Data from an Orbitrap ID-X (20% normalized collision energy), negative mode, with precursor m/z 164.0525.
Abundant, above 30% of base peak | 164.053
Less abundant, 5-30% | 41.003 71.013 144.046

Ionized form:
[M-H]-
Empirical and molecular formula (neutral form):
C6H9F2NO2
Formula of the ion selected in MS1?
C6H8F2NO2-
Which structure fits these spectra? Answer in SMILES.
C(=O)(O)C1CN(CC(F)F)C1
